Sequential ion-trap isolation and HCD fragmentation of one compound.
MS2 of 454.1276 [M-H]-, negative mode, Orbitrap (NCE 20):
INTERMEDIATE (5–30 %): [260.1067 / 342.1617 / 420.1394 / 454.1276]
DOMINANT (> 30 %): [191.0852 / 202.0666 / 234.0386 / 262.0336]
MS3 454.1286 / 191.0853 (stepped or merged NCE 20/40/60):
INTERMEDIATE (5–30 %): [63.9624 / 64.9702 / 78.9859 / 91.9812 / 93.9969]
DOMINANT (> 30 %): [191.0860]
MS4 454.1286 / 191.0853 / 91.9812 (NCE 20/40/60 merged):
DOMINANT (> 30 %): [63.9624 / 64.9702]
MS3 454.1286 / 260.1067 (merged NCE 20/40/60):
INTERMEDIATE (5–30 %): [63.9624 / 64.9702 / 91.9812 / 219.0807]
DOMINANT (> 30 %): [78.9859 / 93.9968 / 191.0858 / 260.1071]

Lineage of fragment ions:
C20H25FN3O4S2-, minus C13H10FNO2S gives C7H15N2O2S-, minus C6H13N gives CH2NO2S-
C20H25FN3O4S2-, minus C10H7FOS gives C10H18N3O3S-
Anyone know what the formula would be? C20H26FN3O4S2
Structure, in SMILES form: CS(=O)(=O)NCC1CCCCN1C(=O)C1CSC2(c3ccc(F)cc3)CCC(=O)N12
